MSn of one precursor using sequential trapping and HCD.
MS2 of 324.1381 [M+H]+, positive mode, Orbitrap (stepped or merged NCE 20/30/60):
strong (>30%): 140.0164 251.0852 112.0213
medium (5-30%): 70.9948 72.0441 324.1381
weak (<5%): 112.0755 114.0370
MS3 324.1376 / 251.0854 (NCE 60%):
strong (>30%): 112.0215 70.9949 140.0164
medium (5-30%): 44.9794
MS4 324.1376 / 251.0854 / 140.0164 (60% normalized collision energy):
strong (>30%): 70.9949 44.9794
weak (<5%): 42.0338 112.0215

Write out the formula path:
C15H22N3O3S+, minus C3H7NO gives C12H15N2O2S+, minus C6H9NO gives C6H6NOS+
FORMULA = C15H21N3O3S
SMILES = Cc1nc(C)c(C(=O)N2C(C(=O)N(C)C)CC3OCCC32)s1
